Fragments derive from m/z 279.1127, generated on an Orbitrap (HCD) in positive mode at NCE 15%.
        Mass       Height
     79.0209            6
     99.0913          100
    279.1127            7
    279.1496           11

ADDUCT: [M+H-2H2O]+
FORMULA: C17H18N2O4
RDBE: 10
SMILES: COC(=O)c1ccc(NCN2C(=O)C3CC=CCC3C2=O)cc1
